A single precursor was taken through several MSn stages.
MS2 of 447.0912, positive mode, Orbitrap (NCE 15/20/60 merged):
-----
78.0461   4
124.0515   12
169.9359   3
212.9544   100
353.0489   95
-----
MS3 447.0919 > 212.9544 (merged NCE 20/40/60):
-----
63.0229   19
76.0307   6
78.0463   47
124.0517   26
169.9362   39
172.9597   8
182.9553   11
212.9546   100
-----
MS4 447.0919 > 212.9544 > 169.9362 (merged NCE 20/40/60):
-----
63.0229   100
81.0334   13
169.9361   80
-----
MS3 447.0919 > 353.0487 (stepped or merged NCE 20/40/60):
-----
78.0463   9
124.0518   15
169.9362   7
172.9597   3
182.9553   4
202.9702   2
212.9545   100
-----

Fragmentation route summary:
C21H24BrN2O4+ -(C13H18N2O2)-> C8H6BrO2+ -(C2H3O)-> C6H3BrO+
C21H24BrN2O4+ -(C6H6O)-> C15H18BrN2O3+
Question: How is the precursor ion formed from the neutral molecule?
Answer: [M+H]+
Question: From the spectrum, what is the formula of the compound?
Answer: C21H23BrN2O4
Question: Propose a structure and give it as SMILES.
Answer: N(CC1CCN(C(=O)Oc2ccccc2)CC1)C(=O)c1cc(OC)ccc1Br
